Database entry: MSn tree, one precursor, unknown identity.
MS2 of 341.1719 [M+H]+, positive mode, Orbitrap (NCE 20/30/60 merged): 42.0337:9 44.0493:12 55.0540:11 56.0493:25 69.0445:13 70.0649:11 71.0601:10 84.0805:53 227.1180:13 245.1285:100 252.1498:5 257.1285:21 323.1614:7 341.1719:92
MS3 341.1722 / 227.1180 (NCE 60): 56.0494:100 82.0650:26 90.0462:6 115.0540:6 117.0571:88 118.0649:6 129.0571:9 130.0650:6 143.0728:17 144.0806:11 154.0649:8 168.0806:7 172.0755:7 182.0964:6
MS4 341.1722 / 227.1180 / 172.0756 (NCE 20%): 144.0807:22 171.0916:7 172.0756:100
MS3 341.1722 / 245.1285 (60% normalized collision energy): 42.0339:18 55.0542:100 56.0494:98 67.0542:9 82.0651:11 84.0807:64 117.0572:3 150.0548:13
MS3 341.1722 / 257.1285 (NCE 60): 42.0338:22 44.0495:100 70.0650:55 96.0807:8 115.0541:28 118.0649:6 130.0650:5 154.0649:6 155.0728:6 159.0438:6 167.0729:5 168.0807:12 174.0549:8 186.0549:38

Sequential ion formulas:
C17H21N6O2+, minus C3H6N4O gives C14H15N2O+, minus C3H5N gives C11H10NO+
C17H21N6O2+, minus C3H4N4 gives C14H17N2O2+
C17H21N6O2+, minus C2H4N4 gives C15H17N2O2+
Question: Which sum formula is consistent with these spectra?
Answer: C17H20N6O2
Question: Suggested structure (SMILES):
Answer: n1(C)nnc(CN2CCC(c3c[nH]c4ccc(C(=O)O)cc34)CC2)n1
